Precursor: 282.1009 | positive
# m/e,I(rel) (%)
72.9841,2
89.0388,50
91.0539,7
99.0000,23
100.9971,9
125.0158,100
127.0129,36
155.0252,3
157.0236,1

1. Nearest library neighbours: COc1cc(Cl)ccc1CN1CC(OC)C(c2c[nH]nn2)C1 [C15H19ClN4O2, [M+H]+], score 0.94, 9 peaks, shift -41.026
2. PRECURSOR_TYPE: [M+H]+
3. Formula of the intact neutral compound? C13H16ClN3O2
4. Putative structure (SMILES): COc1ccc(Cl)cc1CN(C)Cc1nnc(C)o1
5. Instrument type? Bruker timsTOF Pro 2
6. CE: 60 eV
7. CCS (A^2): 162.1
